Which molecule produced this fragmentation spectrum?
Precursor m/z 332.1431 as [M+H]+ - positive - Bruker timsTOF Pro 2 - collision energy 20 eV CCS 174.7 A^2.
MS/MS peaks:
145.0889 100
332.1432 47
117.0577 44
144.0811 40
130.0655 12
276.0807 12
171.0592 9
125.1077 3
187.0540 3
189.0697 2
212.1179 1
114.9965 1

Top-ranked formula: C17H21N3O2S
Can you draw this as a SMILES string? CCC(C)n1cnc(S(=O)(=O)N2CC3(CC3)c3ccccc32)c1
